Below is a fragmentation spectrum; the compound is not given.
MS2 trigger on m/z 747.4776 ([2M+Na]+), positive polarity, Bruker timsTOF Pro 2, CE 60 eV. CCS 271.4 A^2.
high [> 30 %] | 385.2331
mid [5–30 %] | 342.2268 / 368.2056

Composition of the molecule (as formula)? C18H30N6O2
Report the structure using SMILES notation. CCCC(NC(N)=O)C(=O)N1CCCC(c2nnc3n2CCCCC3)C1
